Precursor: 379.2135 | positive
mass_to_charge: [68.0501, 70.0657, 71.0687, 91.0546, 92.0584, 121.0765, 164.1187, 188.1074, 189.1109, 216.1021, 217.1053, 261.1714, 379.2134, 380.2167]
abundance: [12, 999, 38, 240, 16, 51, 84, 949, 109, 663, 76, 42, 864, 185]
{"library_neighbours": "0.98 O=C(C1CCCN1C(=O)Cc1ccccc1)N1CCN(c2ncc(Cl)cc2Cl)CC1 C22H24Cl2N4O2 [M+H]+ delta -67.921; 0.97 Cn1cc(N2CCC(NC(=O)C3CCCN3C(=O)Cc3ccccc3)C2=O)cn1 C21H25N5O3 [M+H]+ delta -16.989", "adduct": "[M+H]+", "formula": "C22H26N4O2", "fragments": "216.1021 C13H14NO2+; 188.1074 C12H14NO+; 164.1187 C9H14N3+; 91.0546 C7H7+; 70.0657 C4H8N+", "smiles": "C1CC(C(=O)N2CCN(c3ccccn3)CC2)N(C(=O)Cc2ccccc2)C1", "instrument": "Bruker timsTOF Pro 2", "collision_energy": "stepped 20/40/60 eV", "ccs": "182.7"}
